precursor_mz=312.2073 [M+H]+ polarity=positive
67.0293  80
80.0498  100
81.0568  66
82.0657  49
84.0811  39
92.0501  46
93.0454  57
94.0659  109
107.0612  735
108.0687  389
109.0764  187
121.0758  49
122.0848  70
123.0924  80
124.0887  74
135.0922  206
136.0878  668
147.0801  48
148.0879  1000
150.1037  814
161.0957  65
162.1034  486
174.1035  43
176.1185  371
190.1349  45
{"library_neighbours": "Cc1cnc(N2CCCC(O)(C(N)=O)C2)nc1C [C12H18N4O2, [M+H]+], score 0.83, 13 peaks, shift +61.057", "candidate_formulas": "C19H25N3O (+0.8 ppm), C12H30N3O4P (+8.5 ppm), C16H29N3OS (-10.0 ppm); 16 CHNOPSFCl formulas within 10 ppm", "formula": "C19H25N3O", "rdbe": "9", "groups": "benzene ring, piperidine, pyrimidine", "name": "2-[4-(2,6-dimethylphenoxy)piperidin-1-yl]-4,6-dimethylpyrimidine", "smiles": "Cc1cc(C)nc(N2CCC(Oc3c(C)cccc3C)CC2)n1", "instrument": "Bruker timsTOF Pro 2", "collision_energy": "60 eV", "ccs": "181.9"}
